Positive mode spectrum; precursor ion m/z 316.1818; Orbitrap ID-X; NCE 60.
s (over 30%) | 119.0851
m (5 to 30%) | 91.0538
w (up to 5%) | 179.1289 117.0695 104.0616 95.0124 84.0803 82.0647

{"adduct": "[M+H]+", "formula": "C18H22FN3O", "fragments": "119.0851 C9H11+; 117.0695 C9H9+; 91.0538 C7H7+", "diagnostic_ions": "91.0538 = benzyl/tropylium", "rdbe": "9", "smiles": "c1nc(OC2CCN(Cc3cc(C)ccc3C)CC2)ncc1F"}
